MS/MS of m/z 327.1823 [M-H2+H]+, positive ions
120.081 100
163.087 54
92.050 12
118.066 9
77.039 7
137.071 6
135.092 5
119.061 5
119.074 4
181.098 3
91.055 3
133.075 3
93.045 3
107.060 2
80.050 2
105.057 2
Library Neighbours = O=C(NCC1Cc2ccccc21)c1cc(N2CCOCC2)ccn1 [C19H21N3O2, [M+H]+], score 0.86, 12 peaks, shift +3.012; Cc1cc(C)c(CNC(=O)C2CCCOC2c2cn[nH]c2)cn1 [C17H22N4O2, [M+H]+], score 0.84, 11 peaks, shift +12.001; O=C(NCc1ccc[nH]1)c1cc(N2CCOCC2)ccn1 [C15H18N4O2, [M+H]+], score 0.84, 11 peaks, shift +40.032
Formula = C18H24N4O2
Fragments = 163.087 C9H11N2O+; 120.081 C8H10N+; 92.050 C6H6N+
Smiles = Cc1nn(C)c(C)c1C1OCCC1C(=O)N(C)Cc1ccncc1
Instrument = Bruker timsTOF Pro 2
Collision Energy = 60 eV
Ccs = 184.2
